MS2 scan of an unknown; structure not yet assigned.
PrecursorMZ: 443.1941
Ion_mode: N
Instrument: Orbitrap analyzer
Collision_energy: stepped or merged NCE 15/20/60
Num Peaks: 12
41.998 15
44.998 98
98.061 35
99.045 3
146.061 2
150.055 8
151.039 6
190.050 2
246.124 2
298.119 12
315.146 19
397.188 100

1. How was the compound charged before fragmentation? [M+HCOO]-
2. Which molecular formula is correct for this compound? C21H26N4O4
3. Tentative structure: c1(OC)cccc(C(=O)NCC(=O)N2CCCCC2c2nnc(C3CCC3)o2)c1
